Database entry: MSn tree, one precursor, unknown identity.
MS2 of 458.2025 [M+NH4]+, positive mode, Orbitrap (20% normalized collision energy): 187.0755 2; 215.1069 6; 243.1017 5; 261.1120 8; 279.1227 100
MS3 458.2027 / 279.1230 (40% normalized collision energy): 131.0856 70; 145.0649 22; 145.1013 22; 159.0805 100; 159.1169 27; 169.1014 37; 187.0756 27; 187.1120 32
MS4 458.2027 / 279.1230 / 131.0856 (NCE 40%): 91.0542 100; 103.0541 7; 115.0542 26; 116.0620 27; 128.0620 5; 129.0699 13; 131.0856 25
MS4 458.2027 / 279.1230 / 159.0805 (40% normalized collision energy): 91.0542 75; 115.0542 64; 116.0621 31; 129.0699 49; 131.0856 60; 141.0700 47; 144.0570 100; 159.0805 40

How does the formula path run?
C21H32NO10+, minus C6H13NO5 gives C15H19O5+, minus C5H8O5 gives C10H11+
C21H32NO10+, minus C6H13NO5 gives C15H19O5+, minus C4H8O4 gives C11H11O+
- Which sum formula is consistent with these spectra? C21H28O10
- State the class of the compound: Organic oxygen compounds > Organooxygen compounds > Carbohydrates and carbohydrate conjugates
- Output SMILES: OCC1OC(OCC2=CC(=O)C3=C(C)CC(O)C4C(C)C(=O)OC4C23)C(O)C(O)C1O
- Chemical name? Cichorioside B
